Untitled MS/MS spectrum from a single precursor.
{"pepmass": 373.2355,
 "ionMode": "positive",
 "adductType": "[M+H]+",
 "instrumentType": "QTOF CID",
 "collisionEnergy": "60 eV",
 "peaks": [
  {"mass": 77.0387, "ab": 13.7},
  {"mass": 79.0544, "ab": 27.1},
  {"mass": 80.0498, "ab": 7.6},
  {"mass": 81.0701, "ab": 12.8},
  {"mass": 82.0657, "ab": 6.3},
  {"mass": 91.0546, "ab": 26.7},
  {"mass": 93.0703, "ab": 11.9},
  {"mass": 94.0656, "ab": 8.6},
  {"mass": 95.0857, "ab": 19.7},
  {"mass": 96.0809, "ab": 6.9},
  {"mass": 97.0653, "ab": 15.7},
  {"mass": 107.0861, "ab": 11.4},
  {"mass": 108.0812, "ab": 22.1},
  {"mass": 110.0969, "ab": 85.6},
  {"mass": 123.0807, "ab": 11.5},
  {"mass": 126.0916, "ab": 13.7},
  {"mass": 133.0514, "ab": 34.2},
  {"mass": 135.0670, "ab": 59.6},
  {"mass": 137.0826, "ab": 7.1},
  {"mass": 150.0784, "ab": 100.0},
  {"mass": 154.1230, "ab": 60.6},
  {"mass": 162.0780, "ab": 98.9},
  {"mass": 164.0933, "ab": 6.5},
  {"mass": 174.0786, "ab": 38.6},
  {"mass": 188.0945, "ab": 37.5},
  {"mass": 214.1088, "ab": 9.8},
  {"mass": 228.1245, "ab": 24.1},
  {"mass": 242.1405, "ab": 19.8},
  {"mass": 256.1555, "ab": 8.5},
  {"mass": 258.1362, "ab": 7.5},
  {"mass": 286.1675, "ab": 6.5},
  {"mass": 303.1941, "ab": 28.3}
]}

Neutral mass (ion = [M+H]+): 373.2355 - 1.0073 = 372.2282 Da.
42 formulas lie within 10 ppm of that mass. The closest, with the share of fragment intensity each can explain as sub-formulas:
C17H33N4O3P -2.2 ppm, 96%
C19H28N6O2 +2.3 ppm, 100%
C18H32N2O6 +5.9 ppm, 100%
C19H28N6O2 and C18H32N2O6 explain the fragments about equally well. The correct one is C19H28N6O2 (+2.3 ppm, RDBE 9).
Reading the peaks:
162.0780 C7H8N5+, loss of C12H21NO2
154.1230 C9H16NO+, loss of C10H13N5O
150.0784 C6H8N5+, loss of C13H21NO2
135.0670 C6H7N4+, loss of C13H22N2O2
110.0969 C7H12N+, loss of C12H17N5O2
Interpreted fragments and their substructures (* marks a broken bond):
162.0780 *CNc1ncnc2c1cnn2C
154.1230 *CC1CN(*)CC12CCOCC2
150.0784 *Nc1ncnc2c1cnn2C
135.0670 *c1ncnc2c1cnn2C
Output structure CC(C)C(=O)N1CC(CNc2ncnc3c2cnn3C)C2(CCOCC2)C1, formula C19H28N6O2.
